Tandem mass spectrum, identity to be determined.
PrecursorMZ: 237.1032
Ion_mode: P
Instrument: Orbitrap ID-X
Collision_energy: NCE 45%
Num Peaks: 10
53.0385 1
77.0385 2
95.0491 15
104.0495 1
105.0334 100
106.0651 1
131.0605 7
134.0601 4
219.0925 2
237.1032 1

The [M+H]+ assignment implies a neutral mass of 237.1032 - 1.0073 = 236.0959 Da.
How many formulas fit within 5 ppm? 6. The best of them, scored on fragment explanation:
C12H13FN2O2 -0.8 ppm, 100%
C7H14ClFN6 +2.9 ppm, 84%
C13H17O2P -2.9 ppm, 90%
C14H17ClO -3.7 ppm, 89%
C15H12N2O +4.1 ppm, 100%
Equal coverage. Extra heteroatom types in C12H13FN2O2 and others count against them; C15H12N2O stands (+4.1 ppm, RDBE 11).
Fragments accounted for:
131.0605 C8H7N2+, loss of C7H6O
105.0334 C7H5O+, loss of C8H8N2; benzoyl
Structural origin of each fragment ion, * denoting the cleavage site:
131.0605 *Nc1ccc2[nH]ccc2c1
105.0334 *C(=O)c1ccccc1
We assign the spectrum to N-(1H-indol-5-yl)benzamide, formula C15H12N2O, SMILES c1(C(=O)Nc2ccc3[nH]ccc3c2)ccccc1.
What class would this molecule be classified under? Organoheterocyclic compounds > Indoles and derivatives > Indoles
